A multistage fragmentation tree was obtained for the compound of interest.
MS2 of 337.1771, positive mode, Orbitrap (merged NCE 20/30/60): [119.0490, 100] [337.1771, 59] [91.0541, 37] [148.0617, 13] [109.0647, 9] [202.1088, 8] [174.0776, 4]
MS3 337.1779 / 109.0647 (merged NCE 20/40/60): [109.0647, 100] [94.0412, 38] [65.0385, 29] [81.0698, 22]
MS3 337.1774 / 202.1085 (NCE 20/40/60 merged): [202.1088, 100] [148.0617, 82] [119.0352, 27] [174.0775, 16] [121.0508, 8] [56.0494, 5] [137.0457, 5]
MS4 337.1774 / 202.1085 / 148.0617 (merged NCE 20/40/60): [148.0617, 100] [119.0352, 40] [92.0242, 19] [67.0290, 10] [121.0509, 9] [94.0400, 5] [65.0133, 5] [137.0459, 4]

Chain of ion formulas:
C18H21N6O+, minus C8H9NO gives C10H12N5+, minus C4H6 gives C6H6N5+
Ion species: [M+H]+. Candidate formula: C18H20N6O. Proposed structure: Cc1ccccc1C(=O)NC1CCN(c2ncnc3nc[nH]c23)CC1.
